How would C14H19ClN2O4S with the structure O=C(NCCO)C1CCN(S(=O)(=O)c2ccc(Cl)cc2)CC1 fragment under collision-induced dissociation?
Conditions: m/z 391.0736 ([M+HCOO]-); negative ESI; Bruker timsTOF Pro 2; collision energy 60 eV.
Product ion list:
77.964  21
79.981  25
111.001  575
126.011  414
174.963  374
189.974  1000
Collision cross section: 185.6
